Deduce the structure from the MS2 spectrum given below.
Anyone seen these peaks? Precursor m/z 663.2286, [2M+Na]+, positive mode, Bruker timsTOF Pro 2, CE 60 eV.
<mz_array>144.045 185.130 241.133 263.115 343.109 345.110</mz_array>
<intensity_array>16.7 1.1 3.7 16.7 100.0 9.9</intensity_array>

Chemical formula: C16H20N2O3S
What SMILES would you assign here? CN(C(=O)c1ccc2[nH]ccc2c1)C1CCCC1S(C)(=O)=O
